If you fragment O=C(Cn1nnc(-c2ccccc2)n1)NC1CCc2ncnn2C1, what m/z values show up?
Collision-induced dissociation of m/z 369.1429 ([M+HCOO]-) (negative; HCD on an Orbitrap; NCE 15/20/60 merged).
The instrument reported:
[323.1368, 999] C15H15N8O-
[159.0670, 132] C8H7N4-
[102.0344, 129]
[117.0453, 93]
[163.0619, 52] C7H7N4O-
[145.0515, 42] C7H5N4-
[41.9981, 23] CNO-
[104.0501, 22]
